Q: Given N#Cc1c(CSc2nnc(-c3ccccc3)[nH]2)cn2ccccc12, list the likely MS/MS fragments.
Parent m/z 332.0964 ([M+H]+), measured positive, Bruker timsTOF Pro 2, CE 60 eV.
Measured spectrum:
75.023	3
77.038	7
78.034	12
101.039	20
102.036	7
128.050	45
129.047	12
153.045	5
155.061	100
Collision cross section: 177.7
